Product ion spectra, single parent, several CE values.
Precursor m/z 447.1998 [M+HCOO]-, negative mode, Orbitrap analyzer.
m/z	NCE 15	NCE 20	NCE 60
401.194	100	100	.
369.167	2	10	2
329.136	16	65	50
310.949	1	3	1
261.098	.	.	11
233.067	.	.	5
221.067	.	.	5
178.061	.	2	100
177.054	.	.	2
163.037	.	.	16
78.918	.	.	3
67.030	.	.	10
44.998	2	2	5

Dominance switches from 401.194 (C19H25N6O4-) to 178.061 (C8H8N3O2-) across the collision energy range.
{"fragments": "401.194 C19H25N6O4-, 329.136 C15H17N6O3-, 261.098 C12H13N4O3-, 178.061 C8H8N3O2-, 67.030 C3H3N2-", "formula": "C19H26N6O4", "smiles": "n1ccn(CCCNC(=O)c2cc3c(=O)n(C)c(=O)n(C)c3n2CCCOC)c1"}
